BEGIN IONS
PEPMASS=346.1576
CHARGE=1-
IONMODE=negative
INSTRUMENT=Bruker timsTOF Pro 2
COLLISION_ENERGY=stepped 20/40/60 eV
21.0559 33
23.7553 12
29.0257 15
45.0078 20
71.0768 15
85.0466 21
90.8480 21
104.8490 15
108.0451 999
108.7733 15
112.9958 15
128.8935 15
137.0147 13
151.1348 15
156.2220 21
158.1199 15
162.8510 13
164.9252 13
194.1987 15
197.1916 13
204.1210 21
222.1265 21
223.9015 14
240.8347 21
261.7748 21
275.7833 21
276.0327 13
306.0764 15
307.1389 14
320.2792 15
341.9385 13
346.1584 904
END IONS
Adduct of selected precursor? [M-H]-. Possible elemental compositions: C11H28ClFN5O2P (-1.3 ppm), C12H28Cl2FN5O (-1.8 ppm), C21H21N3O2 (+4.3 ppm), C14H28ClF2NO4 (-7.5 ppm), C15H26FN3O3S (-8.7 ppm); 48 CHNOPSFCl formulas within 10 ppm. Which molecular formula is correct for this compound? C21H21N3O2. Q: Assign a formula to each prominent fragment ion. 108.0451 C6H6NO-. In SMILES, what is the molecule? Cc1cc(=O)[nH]cc1C(=O)Nc1ccc(NCCc2ccccc2)cc1. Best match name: 4-methyl-6-oxo-N-{4-[(2-phenylethyl)amino]phenyl}-1,6-dihydropyridine-3-carboxamide.
